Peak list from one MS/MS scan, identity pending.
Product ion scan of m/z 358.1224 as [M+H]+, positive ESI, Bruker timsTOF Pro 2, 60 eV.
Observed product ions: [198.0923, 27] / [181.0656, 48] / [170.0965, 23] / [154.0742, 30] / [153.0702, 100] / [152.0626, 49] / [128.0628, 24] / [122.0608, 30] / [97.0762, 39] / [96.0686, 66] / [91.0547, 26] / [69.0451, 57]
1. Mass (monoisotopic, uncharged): 357.1147
2. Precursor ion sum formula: C18H20N3O3S+
3. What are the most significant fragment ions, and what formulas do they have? 181.0656 C13H9O+; 153.0702 C12H9+; 97.0762 C5H9N2+; 96.0686 C5H8N2+; 69.0451 C3H5N2+
4. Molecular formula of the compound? C18H19N3O3S
5. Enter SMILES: CCn1cc(S(=O)(=O)Nc2cc(Cc3ccccc3)ccc2O)cn1
